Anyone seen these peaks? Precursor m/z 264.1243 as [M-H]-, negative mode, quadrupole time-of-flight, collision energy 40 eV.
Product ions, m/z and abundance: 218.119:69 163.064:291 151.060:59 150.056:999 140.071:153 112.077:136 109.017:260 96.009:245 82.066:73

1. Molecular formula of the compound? C14H19NO4
2. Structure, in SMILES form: CC(C)CC(C(=O)O)N1C(=O)C2CC=CCC2C1=O
